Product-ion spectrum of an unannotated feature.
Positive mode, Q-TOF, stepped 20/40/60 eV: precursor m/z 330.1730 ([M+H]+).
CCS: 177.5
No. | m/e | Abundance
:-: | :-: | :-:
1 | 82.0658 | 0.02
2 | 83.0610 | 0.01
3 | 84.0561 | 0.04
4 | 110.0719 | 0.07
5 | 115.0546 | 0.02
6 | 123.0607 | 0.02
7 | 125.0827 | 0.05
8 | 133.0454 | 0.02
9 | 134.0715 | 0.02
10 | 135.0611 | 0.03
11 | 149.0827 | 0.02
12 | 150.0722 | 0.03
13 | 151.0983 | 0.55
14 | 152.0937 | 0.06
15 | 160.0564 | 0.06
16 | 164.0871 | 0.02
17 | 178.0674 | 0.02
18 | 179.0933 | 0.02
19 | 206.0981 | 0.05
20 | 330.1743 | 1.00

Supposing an [M+H]+ ion, M works out to 330.1730 - 1.0073 = 329.1657 Da.
Accurate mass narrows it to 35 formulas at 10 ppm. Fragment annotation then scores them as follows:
C17H20FN5O +1.6 ppm, 99%
C14H21F2N5O2 -1.8 ppm, 95%
C14H24FN5OS -8.6 ppm, 93%
Result: C17H20FN5O explains the most MS/MS signal at +1.6 ppm, RDBE 10.
Annotated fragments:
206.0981 C12H13FNO+, loss of C5H8N4
160.0564 C10H7FN+, loss of C7H14N4O
151.0983 C7H11N4+, loss of C10H10FNO
135.0611 C9H8F+, loss of C8H13N5O
125.0827 C5H9N4+, loss of C12H12FNO
84.0561 C3H6N3+, loss of C14H15FN2O
Record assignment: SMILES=Cc1nnc2n1CC(C(=O)N1CCc3cc(F)ccc3C1)N(C)C2; formula=C17H20FN5O
